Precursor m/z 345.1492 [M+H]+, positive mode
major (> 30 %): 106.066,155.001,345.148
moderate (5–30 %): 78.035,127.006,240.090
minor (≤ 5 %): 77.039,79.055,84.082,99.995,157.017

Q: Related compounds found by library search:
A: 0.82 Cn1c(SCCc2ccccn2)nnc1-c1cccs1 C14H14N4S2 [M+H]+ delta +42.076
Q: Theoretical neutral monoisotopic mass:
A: 344.1404
Q: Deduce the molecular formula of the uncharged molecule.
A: C18H21ClN4O
Q: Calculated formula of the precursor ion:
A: C18H22ClN4O+
Q: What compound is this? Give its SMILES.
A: CC(Nc1ncc(C(=O)N2CCCCC2)cc1Cl)c1ccccn1
Q: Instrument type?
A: Bruker timsTOF Pro 2
Q: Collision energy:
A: 20/40/60 eV combined
